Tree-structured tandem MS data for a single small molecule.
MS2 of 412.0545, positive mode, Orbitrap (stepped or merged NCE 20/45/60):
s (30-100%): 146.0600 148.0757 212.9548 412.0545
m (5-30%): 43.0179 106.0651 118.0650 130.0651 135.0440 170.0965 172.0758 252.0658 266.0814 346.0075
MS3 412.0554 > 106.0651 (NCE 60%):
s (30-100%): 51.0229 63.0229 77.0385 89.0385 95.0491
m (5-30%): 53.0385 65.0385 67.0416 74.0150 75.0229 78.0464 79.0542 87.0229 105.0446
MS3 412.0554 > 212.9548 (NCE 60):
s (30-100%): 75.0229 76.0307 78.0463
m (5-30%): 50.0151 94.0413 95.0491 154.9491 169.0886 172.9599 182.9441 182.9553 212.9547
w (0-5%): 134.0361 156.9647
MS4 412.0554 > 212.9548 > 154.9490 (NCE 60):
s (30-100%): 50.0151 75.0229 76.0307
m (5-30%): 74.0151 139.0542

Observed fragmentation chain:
C21H19BrNO3+ -(C14H11BrO3)-> C7H8N+
C21H19BrNO3+ -(C13H13NO)-> C8H6BrO2+ -(C2H2O2)-> C6H4Br+
{"adduct": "[M+H]+", "formula": "C21H18BrNO3", "class": "Quinolines and derivatives / Hydroquinolines", "smiles": "CC(=O)c1ccc2c(c1)C1C=CCC1C(c1cc3c(cc1Br)OCO3)N2", "name": "GPR30 Agonist, G-1"}
